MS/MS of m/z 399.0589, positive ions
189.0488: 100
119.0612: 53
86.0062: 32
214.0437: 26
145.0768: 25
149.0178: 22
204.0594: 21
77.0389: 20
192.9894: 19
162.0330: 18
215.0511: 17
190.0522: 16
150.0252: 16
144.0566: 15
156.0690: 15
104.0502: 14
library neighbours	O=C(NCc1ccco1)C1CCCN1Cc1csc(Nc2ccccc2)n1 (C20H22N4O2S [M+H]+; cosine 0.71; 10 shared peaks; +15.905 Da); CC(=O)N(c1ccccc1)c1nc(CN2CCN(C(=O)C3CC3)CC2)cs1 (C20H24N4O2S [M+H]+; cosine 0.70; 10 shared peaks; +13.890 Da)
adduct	[M+H]+
candidate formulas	C21H13F2O4P (-0.8 ppm), C18H14N4O3S2 (+2.2 ppm), C10H15F4N2O8P (+3.5 ppm); 251 CHNOPSFCl formulas within 10 ppm
formula	C18H14N4O3S2
fragments	189.0488 C10H9N2S+; 86.0062 C3H4NS+; 77.0389 C6H5+
diagnostic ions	77.0389 = phenyl
smiles	CC(=O)N(c1ccccc1)c1nc(Cn2nc(-c3cccs3)oc2=O)cs1
name	N-(4-{[2-oxo-5-(thiophen-2-yl)-2,3-dihydro-1,3,4-oxadiazol-3-yl]methyl}-1,3-thiazol-2-yl)-N-phenylacetamide
instrument	Bruker timsTOF Pro 2
collision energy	60 eV
ccs	190.0
